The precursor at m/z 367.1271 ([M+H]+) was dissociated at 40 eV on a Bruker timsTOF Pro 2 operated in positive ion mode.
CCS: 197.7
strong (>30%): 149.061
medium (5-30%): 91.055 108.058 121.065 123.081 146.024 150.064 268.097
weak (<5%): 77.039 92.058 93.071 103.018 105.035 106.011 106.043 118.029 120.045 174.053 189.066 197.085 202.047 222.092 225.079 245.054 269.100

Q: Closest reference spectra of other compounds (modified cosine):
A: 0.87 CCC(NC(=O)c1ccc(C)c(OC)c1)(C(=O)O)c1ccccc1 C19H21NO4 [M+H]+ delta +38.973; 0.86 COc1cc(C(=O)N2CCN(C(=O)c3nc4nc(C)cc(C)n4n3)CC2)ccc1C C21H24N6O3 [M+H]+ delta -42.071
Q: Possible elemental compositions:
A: C14H27N2O3PS2 (-0.7 ppm), C18H17F3N2O3 (+1.9 ppm), C12H20ClFN6O4 (-5.6 ppm), C9H25ClFN6O2PS (+7.7 ppm); 120 CHNOPSFCl formulas within 10 ppm
Q: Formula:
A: C18H17F3N2O3
Q: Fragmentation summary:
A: 268.097 C16H14NO3+; 245.054 C10H8F3N2O2+; 146.024 C8H4NO2+; 121.065 C8H9O+
Q: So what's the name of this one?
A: 3-methoxy-4-methyl-N-{3-[(2,2,2-trifluoroethyl)carbamoyl]phenyl}benzamide
Q: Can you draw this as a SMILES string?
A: Cc1ccc(C(=O)Nc2cccc(C(=O)NCC(F)(F)F)c2)cc1OC
